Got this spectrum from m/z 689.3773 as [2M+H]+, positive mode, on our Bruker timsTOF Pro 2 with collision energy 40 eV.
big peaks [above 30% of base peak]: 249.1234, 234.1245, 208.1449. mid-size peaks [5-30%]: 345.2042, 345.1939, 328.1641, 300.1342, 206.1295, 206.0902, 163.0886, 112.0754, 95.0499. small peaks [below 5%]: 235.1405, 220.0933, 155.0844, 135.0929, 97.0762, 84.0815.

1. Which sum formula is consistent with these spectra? C18H24N4O3
2. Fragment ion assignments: 345.1939 C18H25N4O3+, 328.1641 C18H22N3O3+, 300.1342 C16H18N3O3+, 249.1234 C13H17N2O3+, 234.1245 C12H16N3O2+, 208.1449 C11H18N3O+, 206.1295 C11H16N3O+, 112.0754 C6H10NO+
3. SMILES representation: CCN1C(=O)CC(C(=O)NCc2occc2C)C1c1cnn(C)c1C
